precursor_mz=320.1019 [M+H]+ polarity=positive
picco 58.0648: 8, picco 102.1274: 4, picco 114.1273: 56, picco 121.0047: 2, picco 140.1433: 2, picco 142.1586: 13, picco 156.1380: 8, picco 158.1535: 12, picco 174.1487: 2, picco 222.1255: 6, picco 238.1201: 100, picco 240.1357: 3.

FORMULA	C9H23NO7P2
CLASS	Organic phosphonic acids and derivatives / Bisphosphonates
SMILES	CCCCCN(C)CCC(O)(P(=O)(O)O)P(=O)(O)O
NAME	Ibandronic Acid
INSTRUMENT	Orbitrap ID-X
COLLISION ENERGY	NCE 30%
